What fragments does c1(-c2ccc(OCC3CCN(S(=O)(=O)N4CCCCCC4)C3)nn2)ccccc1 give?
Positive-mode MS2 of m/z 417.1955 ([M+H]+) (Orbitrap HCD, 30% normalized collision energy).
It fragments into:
mz,intensity
245.1317,100
191.0847,29
162.0582,15
318.0904,11
79.0211,10
98.0963,8
82.0650,7
280.0097,7
148.0425,6
84.0806,5
297.0361,5
173.0711,2
